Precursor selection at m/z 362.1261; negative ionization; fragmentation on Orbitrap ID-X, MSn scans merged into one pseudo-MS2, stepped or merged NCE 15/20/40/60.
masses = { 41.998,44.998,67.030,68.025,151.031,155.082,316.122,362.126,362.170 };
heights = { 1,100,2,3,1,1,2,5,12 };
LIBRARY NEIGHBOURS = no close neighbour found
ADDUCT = [M+HCOO]-
FORMULA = C15H16FN5O2
RDBE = 10
GROUPS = alcohol, benzene ring, piperidine, aryl fluoride
SMILES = OC1(Cn2ccnn2)CCN(c2nc3c(F)cccc3o2)CC1
